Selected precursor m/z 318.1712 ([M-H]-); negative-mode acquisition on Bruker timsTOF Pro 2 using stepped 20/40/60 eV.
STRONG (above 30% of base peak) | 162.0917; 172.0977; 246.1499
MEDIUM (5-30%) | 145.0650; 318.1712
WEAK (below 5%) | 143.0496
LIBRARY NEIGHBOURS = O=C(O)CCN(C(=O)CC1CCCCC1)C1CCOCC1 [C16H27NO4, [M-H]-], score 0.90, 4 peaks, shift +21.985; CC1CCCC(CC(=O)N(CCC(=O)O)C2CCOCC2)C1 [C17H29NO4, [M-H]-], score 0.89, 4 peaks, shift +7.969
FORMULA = C18H25NO4
PRECURSOR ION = C18H24NO4-
SMILES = Cc1ccccc1CCC(=O)N(CCC(=O)O)CC1CCCO1
